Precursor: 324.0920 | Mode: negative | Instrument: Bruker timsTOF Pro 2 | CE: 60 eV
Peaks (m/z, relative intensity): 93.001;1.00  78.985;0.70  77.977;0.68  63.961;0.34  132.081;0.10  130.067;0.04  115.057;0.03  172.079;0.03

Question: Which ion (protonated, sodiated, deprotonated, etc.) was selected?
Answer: [M-H]-
Question: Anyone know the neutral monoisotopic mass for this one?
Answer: 325.0984
Question: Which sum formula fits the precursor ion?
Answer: C15H18NO5S-
Question: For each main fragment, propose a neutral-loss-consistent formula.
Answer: 93.001 C2H5O2S-; 78.985 CH3O2S-; 77.977 CH2O2S-
Question: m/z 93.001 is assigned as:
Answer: C2H5O2S-
Question: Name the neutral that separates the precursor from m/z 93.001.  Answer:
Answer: C13H13NO3
Question: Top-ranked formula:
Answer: C15H19NO5S
Question: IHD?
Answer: 7
Question: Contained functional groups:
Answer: carboxylic acid, amide, sulfone, benzene ring
Question: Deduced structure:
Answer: OC(=O)c1cccc2c1CCN(C(=O)CCCS(C)(=O)=O)C2
